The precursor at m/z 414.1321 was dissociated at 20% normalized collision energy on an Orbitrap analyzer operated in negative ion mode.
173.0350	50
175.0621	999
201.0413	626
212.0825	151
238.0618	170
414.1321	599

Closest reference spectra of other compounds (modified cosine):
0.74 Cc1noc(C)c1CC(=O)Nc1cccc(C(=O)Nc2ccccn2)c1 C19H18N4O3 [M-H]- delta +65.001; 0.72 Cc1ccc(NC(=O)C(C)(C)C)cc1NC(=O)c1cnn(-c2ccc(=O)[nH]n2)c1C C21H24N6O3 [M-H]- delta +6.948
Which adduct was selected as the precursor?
[M-H]-
Molecular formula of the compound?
C21H17N7O3
Which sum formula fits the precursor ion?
C21H16N7O3-
Major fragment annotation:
238.0618 C13H8N3O2-; 212.0825 C12H10N3O-; 201.0413 C9H5N4O2-; 175.0621 C8H7N4O-
Q: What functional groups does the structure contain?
amide; benzene ring; pyridine; pyrazole
What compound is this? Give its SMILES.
Cc1c(C(=O)Nc2cccc(C(=O)Nc3ccncc3)c2)cnn1-c1ccc(=O)[nH]n1
